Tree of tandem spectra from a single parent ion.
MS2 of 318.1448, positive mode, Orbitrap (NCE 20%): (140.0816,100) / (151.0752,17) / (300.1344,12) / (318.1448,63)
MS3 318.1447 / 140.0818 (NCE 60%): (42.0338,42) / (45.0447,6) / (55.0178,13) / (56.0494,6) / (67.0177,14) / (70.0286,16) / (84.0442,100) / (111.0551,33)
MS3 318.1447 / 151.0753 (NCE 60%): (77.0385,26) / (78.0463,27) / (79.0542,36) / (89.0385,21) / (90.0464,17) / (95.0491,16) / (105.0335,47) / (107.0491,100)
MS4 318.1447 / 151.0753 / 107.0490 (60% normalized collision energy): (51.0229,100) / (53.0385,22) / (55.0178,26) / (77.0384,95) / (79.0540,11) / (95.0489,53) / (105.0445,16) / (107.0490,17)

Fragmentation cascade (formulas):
C16H20N3O4+, minus C10H10O3 gives C6H10N3O+
C16H20N3O4+, minus C7H9N3O2 gives C9H11O2+, minus C2H4O gives C7H7O+
ADDUCT	[M+H]+
FORMULA	C16H19N3O4
SMILES	COc1ccc(CC(=O)NCc2nc(=O)cc(C)[nH]2)cc1OC
